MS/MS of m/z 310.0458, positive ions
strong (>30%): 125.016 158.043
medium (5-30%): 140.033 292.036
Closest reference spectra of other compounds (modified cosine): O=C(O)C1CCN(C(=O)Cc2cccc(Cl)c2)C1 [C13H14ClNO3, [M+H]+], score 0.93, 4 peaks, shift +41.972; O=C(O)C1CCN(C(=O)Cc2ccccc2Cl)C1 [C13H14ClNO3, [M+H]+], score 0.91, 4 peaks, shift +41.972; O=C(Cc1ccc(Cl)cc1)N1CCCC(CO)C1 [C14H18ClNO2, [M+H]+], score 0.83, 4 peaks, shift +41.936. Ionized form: [M+H]+. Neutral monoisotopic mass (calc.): 309.0380. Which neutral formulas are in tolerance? C12H11ClF3NO3 (+1.8 ppm), C8H18ClFNO4PS (+6.0 ppm), C10H10ClF6NO (+9.7 ppm), C14H8N5O2P (-9.8 ppm); 69 CHNOPSFCl formulas within 10 ppm. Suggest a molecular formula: C12H11ClF3NO3. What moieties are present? carboxylic acid; amide; benzene ring; trifluoromethyl; aryl chloride. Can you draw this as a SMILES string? O=C(O)CC(NC(=O)Cc1cccc(Cl)c1)C(F)(F)F. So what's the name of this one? 3-[2-(3-chlorophenyl)acetamido]-4,4,4-trifluorobutanoic acid. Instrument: Bruker timsTOF Pro 2. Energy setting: 20 eV. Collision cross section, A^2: 158.8.
